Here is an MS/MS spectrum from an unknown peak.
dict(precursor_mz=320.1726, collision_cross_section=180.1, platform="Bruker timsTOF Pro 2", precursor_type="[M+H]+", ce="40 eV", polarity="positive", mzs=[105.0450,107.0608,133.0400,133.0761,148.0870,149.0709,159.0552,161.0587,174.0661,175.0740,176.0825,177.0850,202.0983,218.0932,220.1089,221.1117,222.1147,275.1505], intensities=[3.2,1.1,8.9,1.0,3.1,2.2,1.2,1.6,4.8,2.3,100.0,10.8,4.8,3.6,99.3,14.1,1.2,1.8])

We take [M+H]+, so the intact neutral weighs 320.1726 - 1.0073 = 319.1653 Da.
10 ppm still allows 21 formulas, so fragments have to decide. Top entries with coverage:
C12H22FN5O4 -0.8 ppm, 89%
C15H21N5O3 +2.8 ppm, 94%
C13H18FN9 -5.0 ppm, 56%
Of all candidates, C15H21N5O3 explains the product ions best (+2.8 ppm, RDBE 8).
Fragment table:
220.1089 C11H14N3O2+, loss of C4H8N2O
202.0983 C11H12N3O+, loss of C4H10N2O2
176.0825 C9H10N3O+, loss of C6H12N2O2
174.0661 C9H8N3O+, loss of C6H14N2O2
133.0400 C7H5N2O+, loss of C8H17N3O2
Fragment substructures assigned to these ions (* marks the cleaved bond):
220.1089 *C(=O)Nc1ccc(N2CCOCC2)nc1C
176.0825 *Nc1ccc(N2CCOCC2)nc1*
174.0661 *Nc1ccc(N2CCOCC2)nc1*
133.0400 *C(=O)Nc1ccc(*)nc1C
Compound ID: 1-({[2-methyl-6-(morpholin-4-yl)pyridin-3-yl]carbamoyl}amino)cyclopropane-1-carboxamide; molecular formula C15H21N5O3; SMILES Cc1nc(N2CCOCC2)ccc1NC(=O)NC1(C(N)=O)CC1
